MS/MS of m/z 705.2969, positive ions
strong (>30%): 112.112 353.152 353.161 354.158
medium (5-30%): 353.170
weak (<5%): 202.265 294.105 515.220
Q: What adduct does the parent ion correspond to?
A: [2M+H]+
Q: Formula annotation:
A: C17H24N2O4S
Q: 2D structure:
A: CC1(C)COC(CNS(=O)(=O)c2ccc3c(c2)CCCC(=O)N3)C1
Q: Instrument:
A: Bruker timsTOF Pro 2
Q: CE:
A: 40 eV
Q: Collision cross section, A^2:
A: 283.9
